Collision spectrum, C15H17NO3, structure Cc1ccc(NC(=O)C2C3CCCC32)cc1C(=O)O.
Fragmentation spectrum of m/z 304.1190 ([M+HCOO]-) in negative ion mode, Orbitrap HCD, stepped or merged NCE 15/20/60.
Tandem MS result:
mz,intensity,formula
41.9981,4,CNO-
106.0657,26,C7H8N-
124.0762,8,C7H10NO-
214.1233,20,C14H16NO-
258.1128,100,C15H16NO3-
